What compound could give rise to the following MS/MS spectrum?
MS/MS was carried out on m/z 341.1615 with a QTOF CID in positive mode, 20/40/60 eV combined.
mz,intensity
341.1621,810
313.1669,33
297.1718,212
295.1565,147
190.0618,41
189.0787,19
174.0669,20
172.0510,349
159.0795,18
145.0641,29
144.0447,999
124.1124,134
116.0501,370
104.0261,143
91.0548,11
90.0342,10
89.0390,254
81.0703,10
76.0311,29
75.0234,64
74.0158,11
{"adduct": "[M+H]+", "neutral_mass": "340.1535", "precursor_ion": "C18H21N4O3+", "fragments": "172.0510 C9H6N3O+, 144.0447 C9H6NO+, 89.0390 C7H5+", "formula": "C18H20N4O3", "rdbe": "11", "groups": "carboxylic acid, amide, benzene ring, pyrrolidine", "smiles": "O=C(O)C1CC2CCCCC2N1C(=O)c1ccc(-n2ccnn2)cc1"}
